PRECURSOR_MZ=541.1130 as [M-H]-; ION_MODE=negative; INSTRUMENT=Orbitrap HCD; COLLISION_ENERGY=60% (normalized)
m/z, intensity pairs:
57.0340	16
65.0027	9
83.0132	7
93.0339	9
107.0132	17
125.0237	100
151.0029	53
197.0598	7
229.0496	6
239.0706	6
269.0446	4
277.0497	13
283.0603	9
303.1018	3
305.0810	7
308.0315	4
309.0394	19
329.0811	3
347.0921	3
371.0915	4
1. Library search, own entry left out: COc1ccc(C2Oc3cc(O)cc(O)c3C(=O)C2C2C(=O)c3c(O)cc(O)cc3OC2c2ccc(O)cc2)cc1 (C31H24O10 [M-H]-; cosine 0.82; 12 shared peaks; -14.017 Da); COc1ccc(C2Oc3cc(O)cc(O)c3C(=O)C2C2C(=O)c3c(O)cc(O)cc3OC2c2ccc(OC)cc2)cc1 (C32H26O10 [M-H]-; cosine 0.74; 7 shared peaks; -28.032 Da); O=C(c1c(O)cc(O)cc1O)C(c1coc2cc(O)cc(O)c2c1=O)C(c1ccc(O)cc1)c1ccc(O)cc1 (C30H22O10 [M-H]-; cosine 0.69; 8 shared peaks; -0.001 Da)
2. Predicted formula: C30H22O10
3. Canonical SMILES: O=C1c2c(O)cc(O)cc2OC(c2ccc(O)cc2)C1C1C(=O)c2c(O)cc(O)cc2OC1c1ccc(O)cc1
4. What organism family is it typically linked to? Thymelaeaceae
